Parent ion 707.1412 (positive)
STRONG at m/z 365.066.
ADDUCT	[2M+Na]+
FORMULA	C14H13F3N4OS
INSTRUMENT	Bruker timsTOF Pro 2
COLLISION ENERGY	20 eV
CCS	258.2
